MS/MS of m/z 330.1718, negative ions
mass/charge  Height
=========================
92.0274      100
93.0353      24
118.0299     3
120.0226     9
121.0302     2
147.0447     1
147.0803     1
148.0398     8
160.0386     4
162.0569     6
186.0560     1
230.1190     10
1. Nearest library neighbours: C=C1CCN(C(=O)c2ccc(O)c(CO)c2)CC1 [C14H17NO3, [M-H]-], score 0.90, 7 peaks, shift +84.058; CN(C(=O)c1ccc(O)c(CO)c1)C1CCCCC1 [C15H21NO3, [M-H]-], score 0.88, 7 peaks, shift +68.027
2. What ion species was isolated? [M-H]-
3. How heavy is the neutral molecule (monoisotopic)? 331.1784
4. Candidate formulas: C14H28F3NO2S (-0.6 ppm), C16H26FNO5 (-1.3 ppm), C19H25NO4 (+2.2 ppm), C9H23F2N7O4 (+3.4 ppm), C19H26ClN3 (-7.4 ppm); 26 CHNOPSFCl formulas within 10 ppm
5. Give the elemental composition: C19H25NO4
6. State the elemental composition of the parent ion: C19H24NO4-
7. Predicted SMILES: O=C(O)CC1CCCN(C(=O)c2ccc(OCC3CC3)cc2)CC1
8. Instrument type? Bruker timsTOF Pro 2
9. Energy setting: 60 eV
10. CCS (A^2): 187.5
